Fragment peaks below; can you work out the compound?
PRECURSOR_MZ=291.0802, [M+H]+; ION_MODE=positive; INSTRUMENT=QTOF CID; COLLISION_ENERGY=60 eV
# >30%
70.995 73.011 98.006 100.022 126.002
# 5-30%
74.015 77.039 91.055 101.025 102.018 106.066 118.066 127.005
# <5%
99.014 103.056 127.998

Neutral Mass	290.0725
Precursor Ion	C14H15N2O3S+
Fragments	126.002 C5H4NOS+; 100.022 C4H6NS+; 98.006 C4H4NS+
Diagnostic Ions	91.055 = benzyl/tropylium; 77.039 = phenyl
Formula	C14H14N2O3S
Rdbe	9
Groups	carboxylic acid; amide; benzene ring; thiazole
Smiles	Cc1ncsc1C(=O)Nc1ccc(CCC(=O)O)cc1
